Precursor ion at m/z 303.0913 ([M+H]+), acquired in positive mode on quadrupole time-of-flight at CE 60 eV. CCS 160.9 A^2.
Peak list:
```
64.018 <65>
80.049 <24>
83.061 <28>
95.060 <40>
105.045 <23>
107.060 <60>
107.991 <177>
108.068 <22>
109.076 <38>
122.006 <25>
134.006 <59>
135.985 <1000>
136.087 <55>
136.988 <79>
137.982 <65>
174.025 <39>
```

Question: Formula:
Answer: C14H14N4O2S
Question: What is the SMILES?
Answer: Cn1cc(C2CN(C(=O)c3sccc3C#N)CCO2)cn1
